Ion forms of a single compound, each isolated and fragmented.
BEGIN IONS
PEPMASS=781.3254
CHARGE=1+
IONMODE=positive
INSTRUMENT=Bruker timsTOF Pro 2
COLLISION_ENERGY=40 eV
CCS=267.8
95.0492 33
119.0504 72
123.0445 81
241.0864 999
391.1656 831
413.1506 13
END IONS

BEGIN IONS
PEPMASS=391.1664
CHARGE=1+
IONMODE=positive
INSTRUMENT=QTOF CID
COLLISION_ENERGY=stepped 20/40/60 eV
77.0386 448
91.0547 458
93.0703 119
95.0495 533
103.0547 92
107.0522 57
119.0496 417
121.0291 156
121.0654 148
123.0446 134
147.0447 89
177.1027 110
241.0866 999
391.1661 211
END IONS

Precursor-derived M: 390.1591 from 781.3254 as [2M+H]+; 390.1591 from 391.1664 as [M+H]+.
1. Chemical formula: C23H22N2O4
2. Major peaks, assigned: from the [M+H]+ precursor, 241.0866 C15H13O3+, 119.0496 C8H7O+, 95.0495 C6H7O+, 91.0547 C7H7+, 77.0386 C6H5+
3. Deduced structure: CC(=O)Nc1ccc(NC(=O)c2ccccc2OCCOc2ccccc2)cc1
